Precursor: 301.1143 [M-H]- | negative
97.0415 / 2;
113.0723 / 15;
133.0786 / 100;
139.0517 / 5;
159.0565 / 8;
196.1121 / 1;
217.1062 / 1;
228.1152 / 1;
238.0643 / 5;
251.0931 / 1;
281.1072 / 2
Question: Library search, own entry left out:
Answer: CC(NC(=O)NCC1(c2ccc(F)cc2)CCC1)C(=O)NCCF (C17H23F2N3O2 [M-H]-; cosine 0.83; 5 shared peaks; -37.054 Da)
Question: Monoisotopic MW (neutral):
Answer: 302.1213
Question: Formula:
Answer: C12H19FN4O2S
Question: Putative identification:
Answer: N-(2-fluoroethyl)-2-({[1-(1,3-thiazol-2-yl)propyl]carbamoyl}amino)propanamide
Question: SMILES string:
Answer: CCC(NC(=O)NC(C)C(=O)NCCF)c1nccs1
Question: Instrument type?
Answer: Bruker timsTOF Pro 2
Question: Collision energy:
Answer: stepped 20/40/60 eV
Question: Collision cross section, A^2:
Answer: 179.1
